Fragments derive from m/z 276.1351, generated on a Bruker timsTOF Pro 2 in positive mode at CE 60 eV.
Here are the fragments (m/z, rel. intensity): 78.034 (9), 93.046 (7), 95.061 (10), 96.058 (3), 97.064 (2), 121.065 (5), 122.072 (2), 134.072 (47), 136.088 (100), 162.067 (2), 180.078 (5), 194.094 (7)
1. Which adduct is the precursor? [M+H]+
2. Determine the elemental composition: C14H17N3O3
3. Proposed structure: COC(=O)C1CCn2c(CCc3ccco3)nnc2C1
